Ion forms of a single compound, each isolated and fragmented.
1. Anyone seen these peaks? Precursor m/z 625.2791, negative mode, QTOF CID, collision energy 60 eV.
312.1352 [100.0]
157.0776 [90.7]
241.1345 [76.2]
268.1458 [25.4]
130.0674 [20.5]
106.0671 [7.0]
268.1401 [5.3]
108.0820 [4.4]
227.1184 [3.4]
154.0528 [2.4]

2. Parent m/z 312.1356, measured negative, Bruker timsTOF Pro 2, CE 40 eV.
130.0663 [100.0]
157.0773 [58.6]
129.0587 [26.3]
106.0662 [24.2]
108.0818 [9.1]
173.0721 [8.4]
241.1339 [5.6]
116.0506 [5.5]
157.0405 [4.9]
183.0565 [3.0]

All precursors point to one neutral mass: 313.1432 from 625.2791 as [2M-H]-; 313.1429 from 312.1356 as [M-H]-.
{"formula": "C17H19N3O3", "fragments": "from the [M-H]- precursor, 173.0721 C10H9N2O-, 157.0773 C10H9N2-, 157.0405 C9H5N2O-, 106.0662 C7H8N-", "smiles": "Cc1ccccc1-n1cc(C(=O)NC(C)(C(=O)O)C2CC2)cn1", "name": "2-cyclopropyl-2-{[1-(2-methylphenyl)-1H-pyrazol-4-yl]formamido}propanoic acid"}
